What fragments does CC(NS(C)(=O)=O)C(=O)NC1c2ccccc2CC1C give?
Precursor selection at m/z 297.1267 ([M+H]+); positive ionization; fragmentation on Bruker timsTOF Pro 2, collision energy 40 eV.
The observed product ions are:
91.0544 20 C7H7+
116.0619 8 C9H8+
122.0267 12 C3H8NO2S+
129.0698 3 C10H9+
131.0857 100 C10H11+
Collision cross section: 167.0
